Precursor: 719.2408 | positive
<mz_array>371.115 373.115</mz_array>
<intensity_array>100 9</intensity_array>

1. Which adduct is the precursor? [2M+Na]+
2. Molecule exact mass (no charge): 348.1256
3. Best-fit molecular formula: C16H20N4O3S
4. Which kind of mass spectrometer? Bruker timsTOF Pro 2
5. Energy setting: 20 eV
6. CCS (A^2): 257.2
